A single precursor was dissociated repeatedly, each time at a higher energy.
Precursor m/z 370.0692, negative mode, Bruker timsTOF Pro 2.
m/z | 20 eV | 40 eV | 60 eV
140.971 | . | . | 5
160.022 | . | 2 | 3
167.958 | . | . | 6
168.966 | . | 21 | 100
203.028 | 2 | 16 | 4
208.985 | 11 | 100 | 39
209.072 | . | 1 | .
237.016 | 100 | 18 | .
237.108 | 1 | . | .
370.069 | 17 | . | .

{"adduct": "[M-H]-", "fragments": "237.016 C10H9N2OS2-, 208.985 C8H5N2OS2-, 203.028 C10H7N2OS-", "formula": "C18H17N3O2S2", "smiles": "O=c1[nH]c(CC(=O)Nc2ccc(C)cc2)nc2sc3c(c12)CCCS3", "name": "N-(4-methylphenyl)-2-{3-oxo-8,10-dithia-4,6-diazatricyclo[7.4.0.0,2,7]trideca-1(9),2(7),5-trien-5-yl}acetamide"}
